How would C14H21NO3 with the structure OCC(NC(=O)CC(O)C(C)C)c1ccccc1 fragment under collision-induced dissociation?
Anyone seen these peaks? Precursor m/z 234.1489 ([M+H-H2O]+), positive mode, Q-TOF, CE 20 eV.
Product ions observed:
114.092:100%
234.150:47%
121.066:21%
120.082:11%
97.066:10%
103.055:8%
69.070:4%
71.087:3%
72.082:3%
